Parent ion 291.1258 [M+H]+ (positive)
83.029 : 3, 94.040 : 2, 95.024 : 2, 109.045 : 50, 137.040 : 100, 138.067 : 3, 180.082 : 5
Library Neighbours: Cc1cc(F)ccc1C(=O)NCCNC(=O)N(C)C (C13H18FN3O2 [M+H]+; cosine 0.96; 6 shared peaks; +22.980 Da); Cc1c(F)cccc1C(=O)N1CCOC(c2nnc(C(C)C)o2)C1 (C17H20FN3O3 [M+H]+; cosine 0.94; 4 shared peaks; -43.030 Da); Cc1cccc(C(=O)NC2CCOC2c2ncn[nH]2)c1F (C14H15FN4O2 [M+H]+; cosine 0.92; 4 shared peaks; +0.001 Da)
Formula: C14H15FN4O2
Smiles: Cc1cc(F)ccc1C(=O)NCCNC(=O)c1ccn[nH]1
Instrument: Bruker timsTOF Pro 2
Collision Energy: 40 eV
Ccs: 166.7
